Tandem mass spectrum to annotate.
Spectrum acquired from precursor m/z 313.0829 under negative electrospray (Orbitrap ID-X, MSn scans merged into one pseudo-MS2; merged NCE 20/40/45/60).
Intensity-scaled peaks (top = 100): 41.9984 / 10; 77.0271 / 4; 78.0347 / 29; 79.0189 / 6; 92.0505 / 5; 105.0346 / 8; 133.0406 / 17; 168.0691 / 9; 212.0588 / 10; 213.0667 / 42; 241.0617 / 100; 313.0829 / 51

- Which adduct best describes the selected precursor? [M-H]-
- What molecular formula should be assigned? C16H14N2O5
- 2D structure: CCOC(=O)c1c(C)c(=O)oc2c1c(=O)[nH]n2-c1ccccc1
